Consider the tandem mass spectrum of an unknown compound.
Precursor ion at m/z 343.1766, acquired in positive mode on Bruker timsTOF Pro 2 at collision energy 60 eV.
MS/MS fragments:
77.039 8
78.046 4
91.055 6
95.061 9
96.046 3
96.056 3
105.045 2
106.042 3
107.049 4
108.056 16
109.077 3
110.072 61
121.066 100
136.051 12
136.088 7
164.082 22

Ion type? [M+H]+. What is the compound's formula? C18H22N4O3. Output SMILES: COc1ccc(CCC(=O)NC2CCN(c3cnn(C)c3)C2=O)cc1.
